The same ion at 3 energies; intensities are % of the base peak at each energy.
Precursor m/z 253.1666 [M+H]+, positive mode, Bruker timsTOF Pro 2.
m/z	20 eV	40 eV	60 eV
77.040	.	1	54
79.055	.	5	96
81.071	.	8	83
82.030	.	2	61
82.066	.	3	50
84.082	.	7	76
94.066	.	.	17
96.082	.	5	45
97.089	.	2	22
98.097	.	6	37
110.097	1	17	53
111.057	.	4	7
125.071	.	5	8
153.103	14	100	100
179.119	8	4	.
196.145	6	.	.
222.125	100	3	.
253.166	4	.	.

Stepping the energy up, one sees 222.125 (C11H16N3O2+) lose its lead to 153.103 (C8H13N2O+).
Question: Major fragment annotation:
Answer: 222.125 C11H16N3O2+; 153.103 C8H13N2O+; 110.097 C7H12N+; 98.097 C6H12N+; 97.089 C6H11N+; 96.082 C6H10N+; 94.066 C6H8N+; 84.082 C5H10N+
Question: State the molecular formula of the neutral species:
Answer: C12H20N4O2
Question: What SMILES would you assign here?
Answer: CNC(=O)NCC1CCCCN1Cc1ccon1
